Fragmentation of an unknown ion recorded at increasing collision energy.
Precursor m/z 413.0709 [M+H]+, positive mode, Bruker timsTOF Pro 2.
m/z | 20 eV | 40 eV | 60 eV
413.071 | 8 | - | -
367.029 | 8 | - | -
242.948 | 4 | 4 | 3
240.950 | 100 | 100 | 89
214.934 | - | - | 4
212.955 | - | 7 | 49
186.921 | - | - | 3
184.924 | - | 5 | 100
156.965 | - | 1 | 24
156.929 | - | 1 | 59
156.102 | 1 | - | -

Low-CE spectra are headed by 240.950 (C9H6BrO3+); high-CE spectra are headed by 184.924 (C6H2BrO2+).
1. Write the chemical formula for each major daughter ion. 240.950 C9H6BrO3+; 212.955 C8H6BrO2+; 184.924 C6H2BrO2+; 156.965 C6H6Br+; 156.929 C5H2BrO+
2. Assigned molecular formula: C17H21BrN2O5
3. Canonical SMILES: CCOC(=O)N1CCC(NC(=O)c2cc(Br)c3c(c2)OCCO3)CC1
